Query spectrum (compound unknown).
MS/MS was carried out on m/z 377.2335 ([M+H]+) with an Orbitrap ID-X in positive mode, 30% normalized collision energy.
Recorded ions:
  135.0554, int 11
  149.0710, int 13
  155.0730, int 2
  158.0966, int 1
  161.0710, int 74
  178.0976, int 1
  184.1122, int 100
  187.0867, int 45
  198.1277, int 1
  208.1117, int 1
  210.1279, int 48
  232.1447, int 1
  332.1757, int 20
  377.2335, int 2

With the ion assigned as [M+H]+, the free molecule has mass 377.2335 - 1.0073 = 376.2262.
Filtering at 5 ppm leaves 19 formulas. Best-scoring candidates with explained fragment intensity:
C23H28N4O -0.2 ppm, 100%
C20H29FN4O2 -3.3 ppm, 94%
C21H33N2O2P -4.6 ppm, 93%
With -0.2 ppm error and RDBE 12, C23H28N4O fits the fragments better than the alternatives.
Main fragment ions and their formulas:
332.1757 C21H22N3O+, loss of dimethylamine or ethylamine (C2H7N)
210.1279 C15H16N+, loss of C8H13N3O
187.0867 C11H11N2O+, loss of C12H18N2
184.1122 C13H14N+, loss of C10H15N3O
161.0710 C9H9N2O+, loss of C14H20N2
149.0710 C8H9N2O+, loss of C15H20N2
135.0554 C7H7N2O+, loss of C16H22N2
The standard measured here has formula C23H28N4O and structure c1(C(=O)N(C)C)cccnc1N1CCC(c2c[nH]c3c(CC)cccc23)CC1.
